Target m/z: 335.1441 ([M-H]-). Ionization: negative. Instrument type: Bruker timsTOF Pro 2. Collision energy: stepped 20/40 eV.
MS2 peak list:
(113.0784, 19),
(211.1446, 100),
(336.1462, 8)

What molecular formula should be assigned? C17H24N2O3S. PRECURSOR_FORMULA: C17H23N2O3S-. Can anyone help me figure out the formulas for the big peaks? 211.1446 C11H19N2O2-. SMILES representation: O=C(NC1CCCCC1O)C1CCCN1C(=O)Cc1cccs1. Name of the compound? N-[(1R,2R)-2-hydroxycyclohexyl]-1-[2-(thiophen-2-yl)acetyl]pyrrolidine-2-carboxamide.
